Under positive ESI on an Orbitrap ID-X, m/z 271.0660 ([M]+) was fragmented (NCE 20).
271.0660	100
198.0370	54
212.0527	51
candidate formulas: C15H13NO2S (-0.6 ppm), C7H17N3O4S2 (+1.8 ppm), C10H14ClN5S (+2.6 ppm), C8H13N7S2 (-3.1 ppm), C9H19Cl2N3S (-4.2 ppm); 15 CHNOPSFCl formulas within 5 ppm
formula: C15H13NO2S
rdbe: 10
class: Organoheterocyclic compounds > Benzothiazines
smiles: O=C(O)CCN1c2ccccc2Sc2ccccc21
